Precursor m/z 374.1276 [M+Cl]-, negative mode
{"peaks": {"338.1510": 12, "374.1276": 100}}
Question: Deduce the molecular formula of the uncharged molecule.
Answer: C19H21N3O3
Question: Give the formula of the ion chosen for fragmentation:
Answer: C19H21ClN3O3-
Question: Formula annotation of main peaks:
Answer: 338.1510 C19H20N3O3-
Question: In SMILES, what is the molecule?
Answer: O=C(NCCNC(=O)c1ccccc1)NC1c2ccccc2CC1O
Question: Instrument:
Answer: Orbitrap ID-X
Question: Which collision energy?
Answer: NCE 15
